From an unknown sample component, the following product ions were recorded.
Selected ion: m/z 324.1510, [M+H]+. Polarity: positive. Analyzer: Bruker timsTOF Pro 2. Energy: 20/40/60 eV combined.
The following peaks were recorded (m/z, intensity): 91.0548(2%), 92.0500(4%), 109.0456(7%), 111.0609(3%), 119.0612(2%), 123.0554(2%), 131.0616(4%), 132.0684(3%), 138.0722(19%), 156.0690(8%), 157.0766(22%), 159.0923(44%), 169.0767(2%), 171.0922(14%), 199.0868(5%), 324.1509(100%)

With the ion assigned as [M+H]+, the free molecule has mass 324.1510 - 1.0073 = 323.1437.
Mass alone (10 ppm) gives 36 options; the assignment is C19H18FN3O, error +1.0 ppm, RDBE 12.
Assigned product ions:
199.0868 C12H11N2O+, loss of C7H8FN
171.0922 C11H11N2+, loss of C8H8FNO
138.0722 C8H9FN+, loss of C11H10N2O
109.0456 C7H6F+, loss of C12H13N3O; fluorobenzyl
92.0500 C6H6N+, loss of C13H13FN2O
Compound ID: 2-(2-cyclopropyl-1H-1,3-benzodiazol-1-yl)-N-(3-fluoro-2-methylphenyl)acetamide; molecular formula C19H18FN3O; SMILES Cc1c(F)cccc1NC(=O)Cn1c(C2CC2)nc2ccccc21
